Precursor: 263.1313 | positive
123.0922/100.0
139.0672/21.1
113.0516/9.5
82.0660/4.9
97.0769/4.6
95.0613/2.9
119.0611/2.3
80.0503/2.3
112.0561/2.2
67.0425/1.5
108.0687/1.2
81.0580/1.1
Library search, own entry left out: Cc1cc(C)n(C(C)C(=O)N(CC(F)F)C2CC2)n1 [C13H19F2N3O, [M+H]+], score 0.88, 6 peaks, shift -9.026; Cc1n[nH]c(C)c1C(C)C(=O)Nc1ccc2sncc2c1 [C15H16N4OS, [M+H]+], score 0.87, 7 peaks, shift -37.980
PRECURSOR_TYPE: [M+H]+
MolecularFormula: C13H15FN4O
Any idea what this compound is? 2-(3,5-dimethyl-1H-pyrazol-1-yl)-N-(3-fluoropyridin-4-yl)propanamide
2D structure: Cc1cc(C)n(C(C)C(=O)Nc2ccncc2F)n1
MS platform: Bruker timsTOF Pro 2
CE: 40 eV
